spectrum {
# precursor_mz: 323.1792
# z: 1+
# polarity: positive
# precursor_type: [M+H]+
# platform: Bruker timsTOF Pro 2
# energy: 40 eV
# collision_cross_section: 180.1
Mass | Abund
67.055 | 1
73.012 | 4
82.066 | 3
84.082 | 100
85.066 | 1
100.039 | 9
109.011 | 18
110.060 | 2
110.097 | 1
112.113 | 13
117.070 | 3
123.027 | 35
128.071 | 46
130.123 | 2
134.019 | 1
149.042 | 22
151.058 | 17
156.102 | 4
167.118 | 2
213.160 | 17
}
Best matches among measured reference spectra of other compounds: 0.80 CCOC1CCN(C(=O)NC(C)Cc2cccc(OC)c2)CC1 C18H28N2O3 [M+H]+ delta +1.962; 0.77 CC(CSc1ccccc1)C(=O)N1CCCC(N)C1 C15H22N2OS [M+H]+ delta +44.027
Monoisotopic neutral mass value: 322.1715
Formulas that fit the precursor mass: C17H26N2O2S (+1.3 ppm), C14H24F6O (-3.8 ppm), C22H23FO (-4.3 ppm), C9H22F4N6O2 (-6.6 ppm), C12H24F2N6S (-9.9 ppm); 29 CHNOPSFCl formulas within 10 ppm
What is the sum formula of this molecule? C17H26N2O2S
Groups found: urea, thioether, benzene ring, piperidine
What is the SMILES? CCOC1CCN(C(=O)NCC(C)Sc2ccccc2)CC1
